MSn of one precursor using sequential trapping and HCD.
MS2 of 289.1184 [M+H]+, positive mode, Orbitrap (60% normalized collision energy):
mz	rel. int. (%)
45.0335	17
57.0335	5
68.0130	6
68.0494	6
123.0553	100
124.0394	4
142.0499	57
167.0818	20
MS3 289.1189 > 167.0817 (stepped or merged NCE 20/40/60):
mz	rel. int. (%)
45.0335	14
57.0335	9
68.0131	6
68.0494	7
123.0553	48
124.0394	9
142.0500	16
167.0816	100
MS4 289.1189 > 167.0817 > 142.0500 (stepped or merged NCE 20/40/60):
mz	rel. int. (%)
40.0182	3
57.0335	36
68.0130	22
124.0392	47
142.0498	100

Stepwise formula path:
C15H17N2O4+ -(C7H6O2)-> C8H11N2O2+
Question: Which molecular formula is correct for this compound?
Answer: C15H16N2O4
Question: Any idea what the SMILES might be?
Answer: CCc1ocnc1C(=O)N1CCOc2cc(O)ccc2C1
